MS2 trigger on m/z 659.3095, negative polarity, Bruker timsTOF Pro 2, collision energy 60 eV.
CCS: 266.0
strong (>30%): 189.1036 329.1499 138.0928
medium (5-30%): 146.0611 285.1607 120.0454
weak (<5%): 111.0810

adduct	[2M-H]-
formula	C18H22N2O4
fragments	329.1499 C18H21N2O4-, 189.1036 C11H13N2O-, 138.0928 C8H12NO-
smiles	O=C(O)c1cccc(C(=O)N2CCN(C(=O)C3CCCC3)CC2)c1
